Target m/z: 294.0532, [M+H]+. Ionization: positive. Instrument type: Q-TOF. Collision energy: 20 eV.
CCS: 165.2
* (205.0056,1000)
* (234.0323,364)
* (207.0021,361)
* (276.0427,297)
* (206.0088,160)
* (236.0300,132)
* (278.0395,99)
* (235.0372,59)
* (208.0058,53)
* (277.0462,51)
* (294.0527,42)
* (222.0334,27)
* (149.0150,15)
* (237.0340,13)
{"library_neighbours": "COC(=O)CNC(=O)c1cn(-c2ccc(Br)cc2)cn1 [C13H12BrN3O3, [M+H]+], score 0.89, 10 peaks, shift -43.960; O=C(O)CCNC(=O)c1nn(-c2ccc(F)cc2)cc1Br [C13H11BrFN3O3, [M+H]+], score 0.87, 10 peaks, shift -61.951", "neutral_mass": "293.0455", "formula": "C14H12ClNO4", "fragments": "276.0427 C14H11ClNO3+; 234.0323 C12H9ClNO2+; 205.0056 C11H6ClO2+", "rdbe": "9", "smiles": "O=C(O)CCNC(=O)c1ccc(-c2ccccc2Cl)o1"}
